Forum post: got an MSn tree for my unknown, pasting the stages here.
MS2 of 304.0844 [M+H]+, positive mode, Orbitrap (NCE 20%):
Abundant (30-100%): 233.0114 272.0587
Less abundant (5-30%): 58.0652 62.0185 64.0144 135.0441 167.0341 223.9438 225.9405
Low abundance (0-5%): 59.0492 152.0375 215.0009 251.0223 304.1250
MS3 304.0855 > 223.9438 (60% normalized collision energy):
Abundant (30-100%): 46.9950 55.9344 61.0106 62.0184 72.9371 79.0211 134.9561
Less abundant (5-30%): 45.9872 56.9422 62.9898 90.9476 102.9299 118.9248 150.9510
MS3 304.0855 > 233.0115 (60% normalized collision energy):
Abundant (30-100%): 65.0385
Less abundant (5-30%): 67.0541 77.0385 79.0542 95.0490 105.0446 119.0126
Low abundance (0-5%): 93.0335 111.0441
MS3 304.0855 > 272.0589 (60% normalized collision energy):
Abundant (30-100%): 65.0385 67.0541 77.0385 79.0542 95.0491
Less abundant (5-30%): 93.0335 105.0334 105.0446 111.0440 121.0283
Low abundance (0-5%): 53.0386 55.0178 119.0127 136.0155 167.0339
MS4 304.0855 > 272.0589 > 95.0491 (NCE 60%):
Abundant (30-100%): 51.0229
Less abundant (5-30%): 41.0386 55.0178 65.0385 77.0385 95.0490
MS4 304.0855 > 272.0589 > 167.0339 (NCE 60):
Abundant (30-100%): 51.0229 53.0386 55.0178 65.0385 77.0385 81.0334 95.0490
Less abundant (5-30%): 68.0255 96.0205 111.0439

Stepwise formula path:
C12H18NO6S+ -(CH4O)-> C11H14NO5S+ -(C5H7NO4S)-> C6H7O+
Formula	C12H17NO6S
Smiles	COCCN(C)S(=O)(=O)c1ccc(C(=O)O)cc1OC
